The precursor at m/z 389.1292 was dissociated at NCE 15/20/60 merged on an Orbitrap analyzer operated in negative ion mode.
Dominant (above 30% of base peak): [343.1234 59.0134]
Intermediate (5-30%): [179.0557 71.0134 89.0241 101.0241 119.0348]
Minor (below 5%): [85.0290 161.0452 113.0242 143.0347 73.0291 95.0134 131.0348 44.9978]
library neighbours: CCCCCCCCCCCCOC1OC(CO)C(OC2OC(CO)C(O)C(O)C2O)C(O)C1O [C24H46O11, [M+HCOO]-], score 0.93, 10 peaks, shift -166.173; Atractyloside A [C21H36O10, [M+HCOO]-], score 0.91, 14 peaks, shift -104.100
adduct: [M+HCOO]-
formula: C12H24O11
neutral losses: CH2O2 (formic acid from the adduct) to 343.1234
class: Lipids and lipid-like molecules > Fatty Acyls > Fatty acyl glycosides
smiles: OCC(O)C(O)C(OC1OC(CO)C(O)C(O)C1O)C(O)CO
